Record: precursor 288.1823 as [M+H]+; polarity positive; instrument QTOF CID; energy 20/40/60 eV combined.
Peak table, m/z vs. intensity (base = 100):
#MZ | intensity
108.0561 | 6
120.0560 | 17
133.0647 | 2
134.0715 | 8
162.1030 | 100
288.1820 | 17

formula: C15H21N5O
smiles: Cc1cc(CN(C)CC2CCCN2c2cccnn2)on1
name: methyl[(3-methyl-1,2-oxazol-5-yl)methyl]{[1-(pyridazin-3-yl)pyrrolidin-2-yl]methyl}amine
